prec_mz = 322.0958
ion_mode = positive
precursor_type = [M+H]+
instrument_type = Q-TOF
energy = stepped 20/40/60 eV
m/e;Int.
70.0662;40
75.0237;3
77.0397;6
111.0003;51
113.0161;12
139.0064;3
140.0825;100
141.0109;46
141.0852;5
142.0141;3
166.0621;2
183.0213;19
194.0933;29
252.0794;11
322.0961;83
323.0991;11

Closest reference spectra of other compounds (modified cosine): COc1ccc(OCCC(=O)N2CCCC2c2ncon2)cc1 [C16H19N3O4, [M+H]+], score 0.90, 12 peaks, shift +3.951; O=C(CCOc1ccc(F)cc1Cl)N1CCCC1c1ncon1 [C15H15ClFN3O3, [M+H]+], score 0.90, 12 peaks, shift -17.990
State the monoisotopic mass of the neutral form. 321.0880
Formula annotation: C15H16ClN3O3
Assigned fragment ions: 194.0933 C9H12N3O2+, 141.0109 C7H6ClO+, 140.0825 C6H10N3O+, 111.0003 C6H4Cl+, 70.0662 C4H8N+
Key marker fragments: 77.0397 = phenyl, 70.0662 = pyrrolinium (proline/pyrrolidine immonium)
Compound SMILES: c1c(Cl)cccc1OCCC(=O)N1CCCC1c1ncon1
